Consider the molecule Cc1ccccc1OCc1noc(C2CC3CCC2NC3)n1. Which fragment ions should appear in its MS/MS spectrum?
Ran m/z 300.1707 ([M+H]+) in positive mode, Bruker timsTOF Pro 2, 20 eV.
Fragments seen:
strong (>30%): 300.171 [C17H22N3O2+] 163.087 [C9H11N2O+]
medium (5-30%): 138.092 146.060 [C9H8NO+] 167.118 [C9H15N2O+] 110.097 [C7H12N+] 283.145 [C17H19N2O2+] 192.114 [C10H14N3O+]
Ion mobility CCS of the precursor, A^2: 166.0
